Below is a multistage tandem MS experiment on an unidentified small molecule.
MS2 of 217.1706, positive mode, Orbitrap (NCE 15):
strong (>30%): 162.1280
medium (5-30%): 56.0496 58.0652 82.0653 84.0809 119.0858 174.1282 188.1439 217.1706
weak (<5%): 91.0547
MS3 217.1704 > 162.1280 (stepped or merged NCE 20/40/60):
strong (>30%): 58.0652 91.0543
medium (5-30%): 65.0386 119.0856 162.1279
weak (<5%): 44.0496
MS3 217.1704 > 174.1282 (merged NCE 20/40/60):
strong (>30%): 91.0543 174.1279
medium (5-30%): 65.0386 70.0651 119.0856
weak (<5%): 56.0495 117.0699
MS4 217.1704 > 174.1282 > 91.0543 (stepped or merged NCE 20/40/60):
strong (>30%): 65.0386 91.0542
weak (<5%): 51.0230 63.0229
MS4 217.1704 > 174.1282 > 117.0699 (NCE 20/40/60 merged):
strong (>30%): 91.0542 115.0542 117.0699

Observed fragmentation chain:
C14H21N2+ -(C3H5N)-> C11H16N+
C14H21N2+ -(C2H5N)-> C12H16N+ -(C5H9N)-> C7H7+
C14H21N2+ -(C2H5N)-> C12H16N+ -(C3H7N)-> C9H9+
1. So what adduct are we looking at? [M+H]+
2. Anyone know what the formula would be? C14H20N2
3. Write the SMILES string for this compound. c1ccc(C2CC2NC2CCNCC2)cc1
4. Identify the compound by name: GSK-LSD1
